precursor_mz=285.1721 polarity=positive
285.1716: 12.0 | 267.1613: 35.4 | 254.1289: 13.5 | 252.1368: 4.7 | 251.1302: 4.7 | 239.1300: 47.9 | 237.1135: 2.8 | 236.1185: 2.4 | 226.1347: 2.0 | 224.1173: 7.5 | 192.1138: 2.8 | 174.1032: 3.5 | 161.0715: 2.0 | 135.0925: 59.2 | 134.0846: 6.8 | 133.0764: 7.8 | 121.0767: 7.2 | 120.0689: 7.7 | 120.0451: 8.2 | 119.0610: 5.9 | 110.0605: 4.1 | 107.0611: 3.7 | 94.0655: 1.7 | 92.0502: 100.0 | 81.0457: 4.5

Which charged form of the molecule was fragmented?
[M+H]+
Molecule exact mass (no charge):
284.1637
Formula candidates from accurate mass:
C14H25N2O2P (-1.9 ppm), C15H25ClN2O (-2.5 ppm), C16H20N4O (+3.9 ppm), C12H26ClFN2O2 (-6.5 ppm), C9H17FN10 (+9.3 ppm); 16 CHNOPSFCl formulas within 10 ppm
Neutral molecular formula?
C16H20N4O
Elucidated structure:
Cc1cccnc1C(=O)N(C)CC1CCn2ccnc2C1
Instrument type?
Bruker timsTOF Pro 2
CE:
40 eV
